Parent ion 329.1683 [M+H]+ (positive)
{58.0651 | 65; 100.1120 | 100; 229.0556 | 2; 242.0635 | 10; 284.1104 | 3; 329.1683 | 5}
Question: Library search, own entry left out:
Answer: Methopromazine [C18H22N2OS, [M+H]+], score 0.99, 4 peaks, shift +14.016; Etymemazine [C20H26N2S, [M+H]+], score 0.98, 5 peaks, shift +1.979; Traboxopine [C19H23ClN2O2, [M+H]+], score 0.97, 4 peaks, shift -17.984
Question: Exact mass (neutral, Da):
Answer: 328.1609
Question: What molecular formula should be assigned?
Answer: C19H24N2OS
Question: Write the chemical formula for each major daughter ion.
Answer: 284.1104 C17H18NOS+, 242.0635 C14H12NOS+, 100.1120 C6H14N+, 58.0651 C3H8N+
Question: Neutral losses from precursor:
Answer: C2H7N (dimethylamine or ethylamine) to 284.1104
Question: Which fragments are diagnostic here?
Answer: 58.0651 = dimethyliminium
Question: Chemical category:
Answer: Organoheterocyclic compounds > Benzothiazines > Phenothiazines
Question: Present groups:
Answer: methoxy, tertiary amine, aniline nitrogen, benzene ring
Question: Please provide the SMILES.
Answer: COc1ccc2c(c1)N(CC(C)CN(C)C)c1ccccc1S2
Question: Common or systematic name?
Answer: Levomepromazine
Question: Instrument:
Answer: Orbitrap ID-X
Question: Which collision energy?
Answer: NCE 30%
